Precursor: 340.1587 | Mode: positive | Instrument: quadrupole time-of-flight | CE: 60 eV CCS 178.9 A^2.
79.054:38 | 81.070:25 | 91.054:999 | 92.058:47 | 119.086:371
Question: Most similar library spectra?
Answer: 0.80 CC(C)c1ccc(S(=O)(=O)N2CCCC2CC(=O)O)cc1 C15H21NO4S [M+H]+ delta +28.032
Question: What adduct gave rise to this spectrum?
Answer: [M+H]+
Question: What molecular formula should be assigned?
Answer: C17H25NO4S
Question: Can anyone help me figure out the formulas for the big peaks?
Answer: 119.086 C9H11+, 79.054 C6H7+
Question: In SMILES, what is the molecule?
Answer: CC(C)(CC(=O)NCC1(O)CCS(=O)(=O)CC1)c1ccccc1
